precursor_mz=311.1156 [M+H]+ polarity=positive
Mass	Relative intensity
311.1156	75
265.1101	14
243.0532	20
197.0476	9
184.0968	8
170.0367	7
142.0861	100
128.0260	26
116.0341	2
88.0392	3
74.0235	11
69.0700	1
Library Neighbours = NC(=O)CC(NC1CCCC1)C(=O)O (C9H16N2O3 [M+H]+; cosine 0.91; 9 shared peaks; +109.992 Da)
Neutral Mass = 310.1084
Formula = C15H19ClN2O3
Fragments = 265.1101 C14H18ClN2O+; 243.0532 C10H12ClN2O3+; 197.0476 C9H10ClN2O+; 184.0968 C9H14NO3+; 170.0367 C8H9ClNO+; 142.0861 C7H12NO2+; 128.0260 C6H7ClN+; 74.0235 C2H4NO2+
Smiles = O=C(CC(NC1CCCC1)C(=O)O)Nc1cccc(Cl)c1
Instrument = Orbitrap ID-X
Collision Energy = NCE 20
